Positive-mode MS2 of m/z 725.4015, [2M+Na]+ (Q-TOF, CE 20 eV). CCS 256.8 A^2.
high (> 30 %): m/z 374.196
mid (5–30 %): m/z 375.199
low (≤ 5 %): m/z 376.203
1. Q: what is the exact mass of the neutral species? 351.2059
2. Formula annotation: C20H25N5O
